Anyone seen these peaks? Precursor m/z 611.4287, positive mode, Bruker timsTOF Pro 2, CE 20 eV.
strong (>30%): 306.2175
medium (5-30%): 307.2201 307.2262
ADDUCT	[2M+H]+
FORMULA	C17H27N3O2
PRECURSOR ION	C34H55N6O4+
RDBE	6
